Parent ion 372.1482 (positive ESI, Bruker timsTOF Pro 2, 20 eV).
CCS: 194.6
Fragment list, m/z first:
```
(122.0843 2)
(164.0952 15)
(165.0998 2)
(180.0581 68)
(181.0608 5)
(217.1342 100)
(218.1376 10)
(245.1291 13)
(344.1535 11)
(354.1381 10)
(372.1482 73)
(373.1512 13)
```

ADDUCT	[M+H]+
FORMULA	C20H22ClN3O2
SMILES	CC(=O)Nc1ccc(NC2CCCN(c3ccccc3Cl)C2=O)cc1C
